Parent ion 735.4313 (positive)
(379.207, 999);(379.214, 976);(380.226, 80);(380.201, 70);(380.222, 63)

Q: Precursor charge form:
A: [2M+Na]+
Q: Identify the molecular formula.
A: C20H28N4O2
Q: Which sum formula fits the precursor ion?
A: C40H56N8NaO4+
Q: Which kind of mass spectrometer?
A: Bruker timsTOF Pro 2
Q: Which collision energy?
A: 20 eV
Q: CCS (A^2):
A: 268.9
